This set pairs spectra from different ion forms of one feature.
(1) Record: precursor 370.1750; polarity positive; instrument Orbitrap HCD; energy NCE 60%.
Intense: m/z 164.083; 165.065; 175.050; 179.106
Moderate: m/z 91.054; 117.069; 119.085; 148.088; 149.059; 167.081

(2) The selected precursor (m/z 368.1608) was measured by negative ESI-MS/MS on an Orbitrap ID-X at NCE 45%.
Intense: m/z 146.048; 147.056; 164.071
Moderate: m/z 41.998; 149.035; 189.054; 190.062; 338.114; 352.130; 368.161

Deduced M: 369.1677 from 370.1750 as [M+H]+; 369.1681 from 368.1608 as [M-H]-.
FORMULA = C20H23N3O4
FRAGMENTS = from the [M+H]+ precursor, 179.106 C11H15O2+; 175.050 C9H7N2O2+; 149.059 C9H9O2+; 117.069 C9H9+; 91.054 C7H7+
SMILES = COc1cc(C)c(C(C)NC(=O)c2ccc3[nH]c(=O)n(C)c3c2)cc1OC
